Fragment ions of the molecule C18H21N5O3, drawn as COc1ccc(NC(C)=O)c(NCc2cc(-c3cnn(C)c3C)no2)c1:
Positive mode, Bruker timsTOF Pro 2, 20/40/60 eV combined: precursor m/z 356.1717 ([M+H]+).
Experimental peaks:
- 123.056 762
- 138.079 999
- 151.087 530
- 175.087 557
- 180.090 620
- 203.082 797
- 338.162 524
- 356.172 703
CCS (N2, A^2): 186.8
